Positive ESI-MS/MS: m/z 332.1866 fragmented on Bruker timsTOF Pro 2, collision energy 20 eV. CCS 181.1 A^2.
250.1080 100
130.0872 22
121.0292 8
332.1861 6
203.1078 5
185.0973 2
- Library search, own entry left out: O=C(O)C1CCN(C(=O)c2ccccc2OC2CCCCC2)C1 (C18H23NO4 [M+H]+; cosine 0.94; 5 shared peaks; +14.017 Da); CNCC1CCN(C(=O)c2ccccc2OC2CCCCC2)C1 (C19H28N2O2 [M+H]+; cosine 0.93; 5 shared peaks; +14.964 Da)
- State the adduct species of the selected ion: [M+H]+
- Uncharged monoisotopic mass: 331.1784
- Formula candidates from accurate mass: C16H26FNO5 (-0.5 ppm), C19H25NO4 (+2.9 ppm), C17H27F2NOS (+3.6 ppm), C9H24ClF2N9 (-5.4 ppm); 26 CHNOPSFCl formulas within 10 ppm
- Suggest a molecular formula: C19H25NO4
- Which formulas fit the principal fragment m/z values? 250.1080 C13H16NO4+, 203.1078 C13H15O2+, 130.0872 C6H12NO2+, 121.0292 C7H5O2+
- Identify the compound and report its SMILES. O=C(O)C1CCN(C(=O)c2ccccc2OC2CCCCC2)CC1
- State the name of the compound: 1-[2-(cyclohexyloxy)benzoyl]piperidine-4-carboxylic acid
